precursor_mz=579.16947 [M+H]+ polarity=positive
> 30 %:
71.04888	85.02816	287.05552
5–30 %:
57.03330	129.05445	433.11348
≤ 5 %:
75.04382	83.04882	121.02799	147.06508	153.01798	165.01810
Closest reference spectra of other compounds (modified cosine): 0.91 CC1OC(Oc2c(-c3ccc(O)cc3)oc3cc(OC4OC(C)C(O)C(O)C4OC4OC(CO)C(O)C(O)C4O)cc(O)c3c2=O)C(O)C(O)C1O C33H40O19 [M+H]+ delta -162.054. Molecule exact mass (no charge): 578.1636. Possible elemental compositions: C23H30Cl2F2N6O5 (-0.1 ppm), C34H36Cl2S2 (-2.3 ppm), C27H30O14 (-2.4 ppm), C14H28F5N8O9P (-2.6 ppm), C21H36Cl2N2O12 (-4.0 ppm); 404 CHNOPSFCl formulas within 5 ppm. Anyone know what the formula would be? C27H30O14. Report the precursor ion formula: C27H31O14+. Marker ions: 153.01798 = flavonoid A-ring RDA ion (1,3A+). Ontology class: Flavonoid glycosides. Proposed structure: CC1OC(Oc2cc(O)c3c(=O)c(OC4OC(C)C(O)C(O)C4O)c(-c4ccc(O)cc4)oc3c2)C(O)C(O)C1O. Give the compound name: Kaempferitrin. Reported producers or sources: Arabidopsis thaliana, Chenopodiastrum murale, Justicia spicigera, Humulus lupulus and others. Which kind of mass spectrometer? Orbitrap ID-X. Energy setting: NCE 15/20/60 merged.
